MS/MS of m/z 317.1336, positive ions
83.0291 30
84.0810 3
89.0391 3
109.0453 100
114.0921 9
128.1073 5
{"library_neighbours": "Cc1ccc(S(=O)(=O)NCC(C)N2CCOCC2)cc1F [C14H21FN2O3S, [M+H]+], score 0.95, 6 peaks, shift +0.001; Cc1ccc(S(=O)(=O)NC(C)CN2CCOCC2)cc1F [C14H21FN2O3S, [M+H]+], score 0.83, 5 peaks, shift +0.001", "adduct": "[M+H]+", "candidate_formulas": "C14H21FN2O3S (+2.0 ppm), C14H21F5S (-6.6 ppm), C11H25FN2O3S2 (-8.7 ppm); 51 CHNOPSFCl formulas within 10 ppm", "formula": "C14H21FN2O3S", "diagnostic_ions": "109.0453 = fluorobenzyl", "smiles": "Cc1ccc(F)cc1S(=O)(=O)NCC(C)N1CCOCC1", "name": "5-fluoro-2-methyl-N-[2-(morpholin-4-yl)propyl]benzene-1-sulfonamide", "instrument": "Bruker timsTOF Pro 2", "collision_energy": "60 eV", "ccs": "168.1"}
